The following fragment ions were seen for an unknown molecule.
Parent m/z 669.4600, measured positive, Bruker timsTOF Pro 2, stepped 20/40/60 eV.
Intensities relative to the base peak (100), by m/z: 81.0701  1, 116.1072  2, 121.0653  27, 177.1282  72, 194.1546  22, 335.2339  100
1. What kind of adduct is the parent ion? [2M+H]+
2. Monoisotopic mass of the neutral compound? 334.2256
3. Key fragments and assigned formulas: 335.2339 C19H31N2O3+; 177.1282 C12H17O+; 121.0653 C8H9O+
4. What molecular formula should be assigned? C19H30N2O3
5. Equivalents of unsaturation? 6
6. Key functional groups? alcohol, urea, benzene ring
7. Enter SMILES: O(CC(C)C)c1ccc(CCNC(=O)NC2CCC(O)CC2)cc1
8. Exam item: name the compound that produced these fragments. 1-(4-hydroxycyclohexyl)-3-{2-[4-(2-methylpropoxy)phenyl]ethyl}urea
